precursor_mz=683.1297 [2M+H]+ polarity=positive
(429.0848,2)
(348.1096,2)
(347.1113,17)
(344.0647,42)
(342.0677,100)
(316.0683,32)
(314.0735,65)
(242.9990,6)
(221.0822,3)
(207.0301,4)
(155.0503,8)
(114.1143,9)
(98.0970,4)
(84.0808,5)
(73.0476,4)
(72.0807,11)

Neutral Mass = 341.0601
Formula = C14H16ClN3O3S
Fragments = 242.9990 C9H8ClN2O2S+; 114.1143 C6H14N2+; 98.0970 C6H12N+; 84.0808 C5H10N+; 72.0807 C4H10N+
Groups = lactam, nitrile, sulfonamide, benzene ring, piperazine, aryl chloride
Smiles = C(C)CC1C(=O)NCCN1S(=O)(=O)c1ccc(Cl)cc1C#N
Instrument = Bruker timsTOF Pro 2
Collision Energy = stepped 20/40/60 eV
Ccs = 242.3
